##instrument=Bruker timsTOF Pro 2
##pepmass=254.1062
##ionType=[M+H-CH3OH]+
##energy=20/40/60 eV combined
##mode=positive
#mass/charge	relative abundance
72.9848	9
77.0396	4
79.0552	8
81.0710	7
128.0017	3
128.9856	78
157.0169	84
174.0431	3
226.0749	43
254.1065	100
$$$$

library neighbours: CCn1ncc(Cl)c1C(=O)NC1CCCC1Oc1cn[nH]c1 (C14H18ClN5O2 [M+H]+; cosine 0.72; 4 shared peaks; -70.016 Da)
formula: C13H20ClN3O2
smiles: CCn1ncc(Cl)c1C(=O)NC1(CCOC)CCC1
